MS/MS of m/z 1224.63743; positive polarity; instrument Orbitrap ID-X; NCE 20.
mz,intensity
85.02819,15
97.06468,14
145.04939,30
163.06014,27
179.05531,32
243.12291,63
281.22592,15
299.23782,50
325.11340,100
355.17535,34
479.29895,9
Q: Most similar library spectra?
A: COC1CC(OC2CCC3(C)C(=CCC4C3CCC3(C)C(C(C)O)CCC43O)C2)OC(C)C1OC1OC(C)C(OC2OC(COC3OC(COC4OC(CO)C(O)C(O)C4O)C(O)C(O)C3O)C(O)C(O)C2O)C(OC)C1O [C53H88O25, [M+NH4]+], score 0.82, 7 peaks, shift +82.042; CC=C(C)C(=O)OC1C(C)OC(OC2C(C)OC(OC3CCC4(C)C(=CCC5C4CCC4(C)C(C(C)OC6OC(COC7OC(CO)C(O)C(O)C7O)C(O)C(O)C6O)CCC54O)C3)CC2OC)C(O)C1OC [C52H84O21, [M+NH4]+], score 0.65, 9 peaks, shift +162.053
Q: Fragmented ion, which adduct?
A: [M+NH4]+
Q: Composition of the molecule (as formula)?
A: C58H94O26
Q: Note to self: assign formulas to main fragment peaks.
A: 355.17535 C18H27O7+, 325.11340 C12H21O10+, 243.12291 C12H19O5+, 179.05531 C6H11O6+, 163.06014 C6H11O5+, 145.04939 C6H9O4+, 97.06468 C6H9O+, 85.02819 C4H5O2+
Q: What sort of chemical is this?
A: Lipids and lipid-like molecules > Steroids and steroid derivatives > Steroidal glycosides
Q: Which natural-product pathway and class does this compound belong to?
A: Terpenoids > Steroids
Q: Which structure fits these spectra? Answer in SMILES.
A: C1CC2C(CC=C3CC(OC4CC(OC)C(OC5OC(C)C(OC(=O)C(C)=CC)C(OC)C5O)C(C)O4)CCC32C)C2(O)CCC(C(C)OC3OC(COC4OC(COC5OC(CO)C(O)C(O)C5O)C(O)C(O)C4O)C(O)C(O)C3O)C12C
Q: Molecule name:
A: Hoodigoside L
Q: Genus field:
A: Hoodia
